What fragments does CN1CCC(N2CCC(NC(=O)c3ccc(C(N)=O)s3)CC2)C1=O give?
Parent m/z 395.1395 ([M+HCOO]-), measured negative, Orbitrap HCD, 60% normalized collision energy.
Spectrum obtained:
m/z  RelativeIntensity
41.998  0.06
44.998  1.00
56.980  0.12
82.996  0.03
126.002  0.45
